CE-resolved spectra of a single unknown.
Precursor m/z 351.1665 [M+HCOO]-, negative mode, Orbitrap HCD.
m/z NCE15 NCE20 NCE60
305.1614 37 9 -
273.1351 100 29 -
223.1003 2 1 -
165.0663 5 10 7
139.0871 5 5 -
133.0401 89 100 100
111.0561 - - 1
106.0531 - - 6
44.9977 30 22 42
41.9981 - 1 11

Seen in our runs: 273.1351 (C14H17N4O2-) tops the low-energy scan, 133.0401 (C7H5N2O-) tops the high-energy scan.
1. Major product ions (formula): 305.1614 C15H21N4O3-, 273.1351 C14H17N4O2-, 133.0401 C7H5N2O-, 44.9977 CHO2-, 41.9981 CNO-
2. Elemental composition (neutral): C15H22N4O3
3. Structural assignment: CNC1(CNC(=O)Nc2cccc(NC(=O)OC)c2)CCC1
